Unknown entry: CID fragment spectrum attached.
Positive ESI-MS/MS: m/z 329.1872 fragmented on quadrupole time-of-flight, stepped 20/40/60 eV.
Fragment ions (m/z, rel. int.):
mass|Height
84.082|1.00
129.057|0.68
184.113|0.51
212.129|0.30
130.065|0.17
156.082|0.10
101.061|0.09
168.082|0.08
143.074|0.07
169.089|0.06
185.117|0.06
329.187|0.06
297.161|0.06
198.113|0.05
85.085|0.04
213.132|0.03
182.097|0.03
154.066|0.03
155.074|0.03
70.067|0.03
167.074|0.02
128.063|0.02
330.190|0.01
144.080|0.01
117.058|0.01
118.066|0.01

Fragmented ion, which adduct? [M+H]+. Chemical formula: C19H24N2O3. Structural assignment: c1cccc2cc(C3CCCCN3C(=O)C(C)CC(=O)OC)[nH]c12.
